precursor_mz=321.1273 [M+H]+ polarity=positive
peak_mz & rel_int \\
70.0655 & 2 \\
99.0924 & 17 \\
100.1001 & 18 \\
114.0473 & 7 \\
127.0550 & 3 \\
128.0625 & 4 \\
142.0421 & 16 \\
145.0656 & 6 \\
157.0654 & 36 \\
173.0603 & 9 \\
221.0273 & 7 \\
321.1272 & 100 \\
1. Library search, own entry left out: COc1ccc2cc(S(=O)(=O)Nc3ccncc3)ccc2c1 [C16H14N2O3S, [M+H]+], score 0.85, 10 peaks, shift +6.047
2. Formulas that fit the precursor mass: C16H17F5O (+0.2 ppm), C8H22ClFN6O2S (+0.9 ppm), C16H20N2O3S (+1.7 ppm); 55 CHNOPSFCl formulas within 10 ppm
3. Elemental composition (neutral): C16H20N2O3S
4. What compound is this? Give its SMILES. COc1ccc2cc(S(=O)(=O)N3CCN(C)CC3)ccc2c1
5. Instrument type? Bruker timsTOF Pro 2
6. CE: 20/40/60 eV combined
7. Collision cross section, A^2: 176.4
